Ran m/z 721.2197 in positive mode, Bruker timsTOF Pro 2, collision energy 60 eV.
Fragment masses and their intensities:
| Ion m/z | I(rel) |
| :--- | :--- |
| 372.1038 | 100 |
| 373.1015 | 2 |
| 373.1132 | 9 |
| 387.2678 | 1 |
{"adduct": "[2M+Na]+", "formula": "C18H20FNO3S", "fragments": "372.1038 C18H20FNNaO3S+"}
